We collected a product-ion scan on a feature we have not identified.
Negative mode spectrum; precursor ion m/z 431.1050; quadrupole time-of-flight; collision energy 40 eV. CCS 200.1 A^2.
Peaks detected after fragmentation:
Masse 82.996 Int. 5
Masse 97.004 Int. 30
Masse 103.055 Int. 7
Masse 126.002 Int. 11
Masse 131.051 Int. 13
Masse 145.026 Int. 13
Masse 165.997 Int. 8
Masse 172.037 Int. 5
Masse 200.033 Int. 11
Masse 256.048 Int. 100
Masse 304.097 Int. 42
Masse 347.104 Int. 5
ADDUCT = [M-H]-
PRECURSOR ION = C22H18F3N2O2S-
FRAGMENTS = 200.033 C9H5F3NO-, 172.037 C8H5F3N-, 165.997 C7H4NO2S-, 145.026 C7H4F3-, 131.051 C9H7O-, 126.002 C5H4NOS-, 103.055 C8H7-, 82.996 C4H3S-
FORMULA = C22H19F3N2O2S
RDBE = 13
GROUPS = amide; benzene ring; thiophene; trifluoromethyl
SMILES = O=C(NC(Cc1ccccc1)C(=O)NCc1cccc(C(F)(F)F)c1)c1cccs1
